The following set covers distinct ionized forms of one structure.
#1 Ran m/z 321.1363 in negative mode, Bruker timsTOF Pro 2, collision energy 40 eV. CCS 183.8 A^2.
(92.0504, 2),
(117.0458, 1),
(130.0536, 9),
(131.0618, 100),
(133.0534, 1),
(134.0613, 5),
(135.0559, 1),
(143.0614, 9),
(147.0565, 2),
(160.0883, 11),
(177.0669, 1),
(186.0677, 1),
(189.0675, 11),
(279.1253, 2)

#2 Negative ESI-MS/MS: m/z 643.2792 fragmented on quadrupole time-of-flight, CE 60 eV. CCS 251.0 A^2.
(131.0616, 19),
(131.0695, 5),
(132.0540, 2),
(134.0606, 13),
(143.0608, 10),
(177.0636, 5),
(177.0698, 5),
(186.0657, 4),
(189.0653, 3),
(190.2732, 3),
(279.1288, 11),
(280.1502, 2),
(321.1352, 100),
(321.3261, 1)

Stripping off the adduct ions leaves 322.1436 from 321.1363 as [M-H]-; 322.1432 from 643.2792 as [2M-H]-.
Anyone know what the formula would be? C18H18N4O2. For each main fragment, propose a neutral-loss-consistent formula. from the [M-H]- precursor, 189.0675 C10H9N2O2-; 160.0883 C9H10N3-; 143.0614 C9H7N2-; 131.0618 C8H7N2-; 130.0536 C8H6N2-. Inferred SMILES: CC(=O)Nc1ccc(C(=O)NCCc2nc3ccccc3[nH]2)cc1.
